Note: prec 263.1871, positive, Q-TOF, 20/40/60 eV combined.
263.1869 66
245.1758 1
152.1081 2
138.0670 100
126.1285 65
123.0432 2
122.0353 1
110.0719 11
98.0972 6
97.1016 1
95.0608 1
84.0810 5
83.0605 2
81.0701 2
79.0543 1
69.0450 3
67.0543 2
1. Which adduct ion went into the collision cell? [M+H]+
2. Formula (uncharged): C14H22N4O
3. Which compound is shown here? N-(1,5-dimethyl-1H-pyrazol-3-yl)-7-azaspiro[3.5]nonane-7-carboxamide
4. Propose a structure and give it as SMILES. Cn1nc(NC(=O)N2CCC3(CCC3)CC2)cc1C
